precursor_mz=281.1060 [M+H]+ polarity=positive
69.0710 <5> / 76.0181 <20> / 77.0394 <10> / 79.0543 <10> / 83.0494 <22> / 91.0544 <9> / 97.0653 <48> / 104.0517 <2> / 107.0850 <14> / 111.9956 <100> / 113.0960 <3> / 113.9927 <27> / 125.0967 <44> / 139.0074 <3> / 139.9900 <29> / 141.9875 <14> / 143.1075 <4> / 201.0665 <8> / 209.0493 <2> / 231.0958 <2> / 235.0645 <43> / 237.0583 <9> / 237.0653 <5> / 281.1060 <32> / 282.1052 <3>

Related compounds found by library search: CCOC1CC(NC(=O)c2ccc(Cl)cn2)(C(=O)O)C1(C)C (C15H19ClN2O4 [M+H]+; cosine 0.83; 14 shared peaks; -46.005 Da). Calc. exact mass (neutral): 280.0979. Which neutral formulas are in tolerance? C9H14F2N4O4 (+1.5 ppm), C11H20O6S (+2.4 ppm), C14H17ClN2O2 (+3.1 ppm), C7H14ClFN8O (+8.6 ppm), C15H12N4O2 (+9.6 ppm); 31 CHNOPSFCl formulas within 10 ppm. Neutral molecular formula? C14H17ClN2O2. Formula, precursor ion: C14H18ClN2O2+. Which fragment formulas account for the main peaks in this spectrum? 235.0645 C12H12ClN2O+, 97.0653 C6H9O+, 83.0494 C5H7O+. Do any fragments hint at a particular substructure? 77.0394 = phenyl. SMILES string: CC(=O)Nc1cc(Cl)ccc1C(=O)N1CCCCC1. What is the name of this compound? N-[5-chloro-2-(piperidine-1-carbonyl)phenyl]acetamide. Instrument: Bruker timsTOF Pro 2. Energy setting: 20/40/60 eV combined. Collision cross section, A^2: 161.4.
